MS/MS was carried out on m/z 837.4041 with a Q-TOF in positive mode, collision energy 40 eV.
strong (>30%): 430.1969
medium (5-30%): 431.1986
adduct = [2M+Na]+
formula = C21H25N7O2
fragments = 430.1969 C21H25N7NaO2+
